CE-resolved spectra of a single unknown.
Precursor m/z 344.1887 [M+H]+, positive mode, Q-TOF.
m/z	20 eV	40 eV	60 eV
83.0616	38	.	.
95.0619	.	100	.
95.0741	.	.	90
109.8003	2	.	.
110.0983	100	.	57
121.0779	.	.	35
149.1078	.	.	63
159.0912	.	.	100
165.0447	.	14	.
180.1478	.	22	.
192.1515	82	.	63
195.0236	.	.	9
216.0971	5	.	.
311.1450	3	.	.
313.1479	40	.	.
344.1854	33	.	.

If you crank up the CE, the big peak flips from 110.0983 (C7H12N+) to 159.0912 (C10H11N2+).
1. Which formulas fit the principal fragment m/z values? 313.1479 C17H18FN4O+, 180.1478 C10H18N3+, 159.0912 C10H11N2+, 149.1078 C9H13N2+, 110.0983 C7H12N+, 83.0616 C4H7N2+
2. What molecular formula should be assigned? C18H22FN5O
3. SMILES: Cn1cncc1C1C(CNc2nc3cc(F)ccc3o2)CCCN1C
4. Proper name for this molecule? 5-fluoro-N-{[(2R,3S)-1-methyl-2-(1-methyl-1H-imidazol-5-yl)piperidin-3-yl]methyl}-1,3-benzoxazol-2-amine
